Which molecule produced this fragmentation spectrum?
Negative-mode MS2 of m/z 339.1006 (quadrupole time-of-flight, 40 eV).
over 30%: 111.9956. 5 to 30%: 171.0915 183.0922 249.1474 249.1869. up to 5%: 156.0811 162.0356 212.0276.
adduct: [M-H]-
formula: C18H17ClN4O
smiles: CCc1c(NC(=O)c2ccncc2Cl)cnn1-c1ccccc1C
